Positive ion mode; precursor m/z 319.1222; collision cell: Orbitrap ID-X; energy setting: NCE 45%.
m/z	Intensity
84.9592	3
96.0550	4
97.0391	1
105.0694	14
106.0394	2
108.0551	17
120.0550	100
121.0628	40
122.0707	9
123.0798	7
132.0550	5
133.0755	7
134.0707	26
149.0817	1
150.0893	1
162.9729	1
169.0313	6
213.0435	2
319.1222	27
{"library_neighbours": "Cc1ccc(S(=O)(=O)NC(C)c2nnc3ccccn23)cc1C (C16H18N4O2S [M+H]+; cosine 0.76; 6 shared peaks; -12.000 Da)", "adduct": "[M+H]+", "candidate_formulas": "C15H18N4O2S (-0.4 ppm), C13H12F2N8 (-1.2 ppm), C12H19FN4O3S (-4.0 ppm), C12H25ClFO4P (-4.3 ppm); 29 CHNOPSFCl formulas within 5 ppm", "formula": "C15H18N4O2S", "precursor_ion": "C15H19N4O2S+", "fragments": "134.0707 C7H8N3+; 121.0628 C6H7N3+; 120.0550 C6H6N3+", "groups": "sulfonamide, benzene ring, pyrimidine", "smiles": "Cc1ccc(C)c(S(=O)(=O)N2CC(Nc3ncccn3)C2)c1"}
